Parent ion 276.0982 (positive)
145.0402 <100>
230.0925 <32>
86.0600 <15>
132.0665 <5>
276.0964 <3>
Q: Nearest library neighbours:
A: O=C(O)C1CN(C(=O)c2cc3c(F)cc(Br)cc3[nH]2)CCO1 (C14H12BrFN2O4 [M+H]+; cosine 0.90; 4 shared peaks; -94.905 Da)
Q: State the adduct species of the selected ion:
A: [M+H]+
Q: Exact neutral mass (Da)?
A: 275.0906
Q: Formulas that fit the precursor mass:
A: C13H13N3O4 (+1.2 ppm), C9H17F3NO3P (+4.0 ppm), C10H20ClF2NOS (-4.7 ppm), C11H18FN3S2 (-6.2 ppm), C7H15F2N3O6 (-7.2 ppm); 28 CHNOPSFCl formulas within 10 ppm
Q: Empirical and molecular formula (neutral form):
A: C13H13N3O4
Q: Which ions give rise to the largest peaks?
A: 230.0925 C12H12N3O2+, 145.0402 C8H5N2O+, 86.0600 C4H8NO+
Q: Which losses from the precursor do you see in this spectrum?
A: CH2O2 (formic acid (or H2O + CO)) to 230.0925
Q: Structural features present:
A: carboxylic acid; amide; benzene ring; morpholine; pyrazole
Q: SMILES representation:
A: O=C(O)C1COCCN1C(=O)c1n[nH]c2ccccc12
Q: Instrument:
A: Bruker timsTOF Pro 2
Q: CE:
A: 20 eV
Q: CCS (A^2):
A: 158.3
